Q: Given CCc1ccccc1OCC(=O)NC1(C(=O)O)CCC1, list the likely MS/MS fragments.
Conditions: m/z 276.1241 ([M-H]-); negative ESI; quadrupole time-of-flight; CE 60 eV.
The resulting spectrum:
strong (>30%): 106.042 121.065
medium (5-30%): 114.056
weak (<5%): 86.025 96.046
